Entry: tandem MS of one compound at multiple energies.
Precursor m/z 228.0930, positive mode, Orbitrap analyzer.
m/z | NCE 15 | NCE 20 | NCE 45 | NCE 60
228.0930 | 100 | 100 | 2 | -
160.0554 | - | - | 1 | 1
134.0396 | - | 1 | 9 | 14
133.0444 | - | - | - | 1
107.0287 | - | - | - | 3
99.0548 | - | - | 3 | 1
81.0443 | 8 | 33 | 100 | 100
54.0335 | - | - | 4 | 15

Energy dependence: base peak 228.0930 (C13H11FN3+) at low CE -> 81.0443 (C4H5N2+) at high CE.
Adduct	[M+H]+
Fragments	134.0396 C8H5FN+; 81.0443 C4H5N2+
Formula	C13H10FN3
Class	Benzene and substituted derivatives / Benzonitriles
Name	osilodrostat
Smiles	N#Cc1ccc(C2CCc3cncn32)c(F)c1
